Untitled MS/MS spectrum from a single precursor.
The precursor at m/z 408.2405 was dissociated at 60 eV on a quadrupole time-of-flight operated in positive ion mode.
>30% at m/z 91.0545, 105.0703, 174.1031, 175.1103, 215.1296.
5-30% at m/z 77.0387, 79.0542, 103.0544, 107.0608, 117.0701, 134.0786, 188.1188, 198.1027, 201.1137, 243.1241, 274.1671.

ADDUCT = [M+H]+
NEUTRAL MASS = 407.2321
PRECURSOR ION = C23H30N5O2+
FRAGMENTS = 215.1296 C12H15N4+, 175.1103 C12H15O+, 174.1031 C10H12N3+, 105.0703 C8H9+, 103.0544 C8H7+, 91.0545 C7H7+, 79.0542 C6H7+, 77.0387 C6H5+
DIAGNOSTIC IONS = 91.0545 = benzyl/tropylium; 77.0387 = phenyl
FORMULA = C23H29N5O2
RDBE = 12
GROUPS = amide; alcohol; benzene ring; pyrazole; pyrimidine
SMILES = Cc1cc(C)nc(-n2nc(C)c(CC(=O)N(C)C(CCO)c3ccccc3)c2C)n1
